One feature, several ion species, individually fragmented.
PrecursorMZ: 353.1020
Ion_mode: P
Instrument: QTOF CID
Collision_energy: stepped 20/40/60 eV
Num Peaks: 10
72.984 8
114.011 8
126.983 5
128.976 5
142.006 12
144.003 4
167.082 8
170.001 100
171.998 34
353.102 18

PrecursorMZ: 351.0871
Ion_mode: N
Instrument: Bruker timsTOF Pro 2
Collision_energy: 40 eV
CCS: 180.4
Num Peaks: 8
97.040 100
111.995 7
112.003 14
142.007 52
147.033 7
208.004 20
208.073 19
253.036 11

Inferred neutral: 352.0947 from 353.1020 as [M+H]+, 352.0944 from 351.0871 as [M-H]-
Q: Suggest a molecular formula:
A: C15H17ClN4O4
Q: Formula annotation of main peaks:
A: from the [M-H]- precursor, 208.073 C9H10N3O3-; 142.007 C6H5ClNO-; 111.995 C5H3ClN-; 97.040 C4H5N2O-
Q: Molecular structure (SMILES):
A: COc1ncc(C(=O)NC2COCC2Oc2cnn(C)c2)cc1Cl
